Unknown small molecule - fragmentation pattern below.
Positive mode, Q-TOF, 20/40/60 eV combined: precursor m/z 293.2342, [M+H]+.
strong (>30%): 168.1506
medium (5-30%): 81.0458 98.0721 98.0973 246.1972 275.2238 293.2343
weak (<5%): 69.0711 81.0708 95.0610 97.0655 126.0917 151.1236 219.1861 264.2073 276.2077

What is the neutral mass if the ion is [M+H]+? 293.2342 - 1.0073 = 292.2269 Da.
Got 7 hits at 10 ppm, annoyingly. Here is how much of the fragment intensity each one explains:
C16H28N4O +2.1 ppm, 100%
C14H33N2O2P -3.6 ppm, 92%
C9H25FN10 +7.4 ppm, 83%
Consensus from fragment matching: C16H28N4O (+2.1 ppm error, RDBE 5).
Major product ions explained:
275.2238 C16H27N4+, loss of water (H2O)
246.1972 C15H24N3+, loss of CH5NO
168.1506 C9H18N3+, loss of C7H11NO
98.0973 C6H12N+, loss of C10H17N3O
98.0721 C4H8N3+, loss of C12H21NO
97.0655 C6H9O+, loss of C10H20N4
81.0458 C4H5N2+, loss of C12H24N2O
Structural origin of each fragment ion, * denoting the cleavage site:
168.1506 *Nc1cnn(CCC(C)C)c1C
98.0973 *C1(CN)CCCC1
98.0721 *Nc1cnn(*)c1C
97.0655 *C(=O)C1(*)CCCC1
What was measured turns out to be Cc1c(NC(=O)C2(CN)CCCC2)cnn1CCC(C)C, i.e. C16H28N4O.
